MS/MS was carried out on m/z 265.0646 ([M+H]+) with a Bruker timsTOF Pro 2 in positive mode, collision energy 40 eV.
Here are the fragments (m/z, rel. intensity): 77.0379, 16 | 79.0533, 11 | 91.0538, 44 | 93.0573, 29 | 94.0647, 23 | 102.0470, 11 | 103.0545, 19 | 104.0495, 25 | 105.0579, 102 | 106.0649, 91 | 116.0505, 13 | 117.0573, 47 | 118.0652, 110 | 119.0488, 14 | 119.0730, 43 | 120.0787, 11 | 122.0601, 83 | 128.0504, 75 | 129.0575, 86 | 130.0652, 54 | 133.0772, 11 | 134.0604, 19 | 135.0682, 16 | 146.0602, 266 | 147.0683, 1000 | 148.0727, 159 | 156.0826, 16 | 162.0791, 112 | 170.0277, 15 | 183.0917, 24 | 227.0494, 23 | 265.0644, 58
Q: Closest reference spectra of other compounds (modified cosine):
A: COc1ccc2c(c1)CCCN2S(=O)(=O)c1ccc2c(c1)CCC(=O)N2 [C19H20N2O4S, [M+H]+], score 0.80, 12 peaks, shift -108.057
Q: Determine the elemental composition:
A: C12H12N2O3S
Q: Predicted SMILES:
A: C#CCNS(=O)(=O)c1ccc2c(c1)CCC(=O)N2
